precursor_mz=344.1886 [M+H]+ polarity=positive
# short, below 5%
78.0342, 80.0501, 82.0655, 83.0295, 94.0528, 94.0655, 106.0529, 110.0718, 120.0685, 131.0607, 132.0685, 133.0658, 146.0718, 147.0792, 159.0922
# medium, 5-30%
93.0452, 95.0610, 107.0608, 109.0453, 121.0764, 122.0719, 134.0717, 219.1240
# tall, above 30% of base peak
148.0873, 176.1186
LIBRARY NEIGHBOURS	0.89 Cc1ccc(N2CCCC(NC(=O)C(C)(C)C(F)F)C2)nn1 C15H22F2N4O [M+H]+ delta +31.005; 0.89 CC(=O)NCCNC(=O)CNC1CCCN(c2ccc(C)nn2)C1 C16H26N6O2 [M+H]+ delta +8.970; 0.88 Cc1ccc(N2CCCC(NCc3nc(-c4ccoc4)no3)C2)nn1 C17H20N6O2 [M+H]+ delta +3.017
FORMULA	C18H22FN5O
FRAGMENTS	176.1186 C10H14N3+; 148.0873 C8H10N3+; 134.0717 C7H8N3+
RDBE	10
SMILES	Cc1ccc(N2CCCC(NC(=O)NCc3cccc(F)c3)C2)nn1
INSTRUMENT	Bruker timsTOF Pro 2
COLLISION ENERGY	60 eV
CCS	176.1
